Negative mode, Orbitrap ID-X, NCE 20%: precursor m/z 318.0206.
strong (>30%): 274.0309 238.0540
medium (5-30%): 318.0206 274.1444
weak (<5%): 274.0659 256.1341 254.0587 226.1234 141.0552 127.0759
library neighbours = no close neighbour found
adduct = [M-H]-
candidate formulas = C16H8F3NOS (0.0 ppm), C18H6FNO4 (-0.7 ppm), C12H14ClNO5S (-0.8 ppm); 40 CHNOPSFCl formulas within 5 ppm
formula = C12H14ClNO5S
neutral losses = CO2 (carbon dioxide) to 274.0309
smiles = CC1(CNS(=O)(=O)c2ccc(C(=O)O)c(Cl)c2)COC1
